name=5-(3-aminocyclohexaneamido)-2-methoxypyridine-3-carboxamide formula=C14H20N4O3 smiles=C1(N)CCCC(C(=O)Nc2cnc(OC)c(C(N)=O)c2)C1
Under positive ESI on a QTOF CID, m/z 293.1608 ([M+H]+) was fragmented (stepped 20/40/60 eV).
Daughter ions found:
81.0706:32
93.0458:12
108.0328:17
126.0920:66
151.0512:67
168.0775:100
259.1085:33
293.1611:48
